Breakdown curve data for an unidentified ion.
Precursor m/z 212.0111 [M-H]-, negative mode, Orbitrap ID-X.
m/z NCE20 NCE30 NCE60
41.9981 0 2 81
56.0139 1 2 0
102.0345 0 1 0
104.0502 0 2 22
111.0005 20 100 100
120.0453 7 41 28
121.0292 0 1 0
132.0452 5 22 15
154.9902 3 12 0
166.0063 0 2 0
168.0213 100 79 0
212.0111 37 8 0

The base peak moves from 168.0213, C8H7ClNO-, at the lowest energy to 111.0005, C6H4Cl-, at the highest.
- MolecularFormula: C9H8ClNO3
- Structural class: Organic acids and derivatives / Carboxylic acids and derivatives
- Can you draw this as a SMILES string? O=C(O)CNC(=O)c1ccc(Cl)cc1
